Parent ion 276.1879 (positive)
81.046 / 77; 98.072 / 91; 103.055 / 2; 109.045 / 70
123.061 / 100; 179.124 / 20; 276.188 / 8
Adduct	[M+H]+
Formula	C16H22FN3
Smiles	C(NC(CC(C)(C)C)c1ccc(F)cc1)c1ncc[nH]1
Instrument	Bruker timsTOF Pro 2
Collision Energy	20 eV
Ccs	168.4
